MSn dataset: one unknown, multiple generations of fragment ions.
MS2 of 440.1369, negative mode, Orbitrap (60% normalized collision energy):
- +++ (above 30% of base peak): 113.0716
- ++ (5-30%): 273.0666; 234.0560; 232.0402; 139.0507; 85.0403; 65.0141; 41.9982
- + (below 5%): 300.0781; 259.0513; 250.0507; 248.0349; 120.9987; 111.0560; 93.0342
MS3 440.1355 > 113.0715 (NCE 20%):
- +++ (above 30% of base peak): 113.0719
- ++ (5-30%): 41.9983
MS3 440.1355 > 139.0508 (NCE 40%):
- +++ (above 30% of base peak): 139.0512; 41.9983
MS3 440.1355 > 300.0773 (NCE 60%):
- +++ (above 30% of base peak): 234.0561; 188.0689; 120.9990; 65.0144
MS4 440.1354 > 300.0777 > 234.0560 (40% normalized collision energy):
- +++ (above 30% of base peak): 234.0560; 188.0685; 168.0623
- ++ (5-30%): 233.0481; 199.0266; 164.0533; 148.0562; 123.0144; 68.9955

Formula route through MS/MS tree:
C19H21F3N5O2S- -(C14H12F3N3OS)-> C5H9N2O-
C19H21F3N5O2S- -(C13H14F3N3S)-> C6H7N2O2-
Adduct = [M-H]-
Formula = C19H22F3N5O2S
Class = Carboxylic acids and derivatives / Amino acids, peptides, and analogues
Smiles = CC(C)(c1cc(-c2sc(NC(=O)N3CCCC3C(N)=O)nc2C)ccn1)C(F)(F)F
Name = alpelisib
